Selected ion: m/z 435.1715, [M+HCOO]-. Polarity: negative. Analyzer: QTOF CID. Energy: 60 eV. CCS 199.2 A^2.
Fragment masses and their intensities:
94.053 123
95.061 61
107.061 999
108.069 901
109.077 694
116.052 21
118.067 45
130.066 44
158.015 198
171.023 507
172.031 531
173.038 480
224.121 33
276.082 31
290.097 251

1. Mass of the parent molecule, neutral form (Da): 390.1726
2. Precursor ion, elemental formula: C20H27N4O5S-
3. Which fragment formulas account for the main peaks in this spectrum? 173.038 C6H9N2O2S-; 172.031 C6H8N2O2S-; 171.023 C6H7N2O2S-; 109.077 C6H9N2-; 107.061 C6H7N2-
4. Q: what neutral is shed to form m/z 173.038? C14H18N2O3
5. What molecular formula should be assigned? C19H26N4O3S
6. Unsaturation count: 9
7. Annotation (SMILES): Cc1nn(CC(=O)NC(C)(C)C)c(C)c1S(=O)(=O)N1CCc2ccccc21
8. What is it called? N-tert-butyl-2-[4-(2,3-dihydro-1H-indole-1-sulfonyl)-3,5-dimethyl-1H-pyrazol-1-yl]acetamide
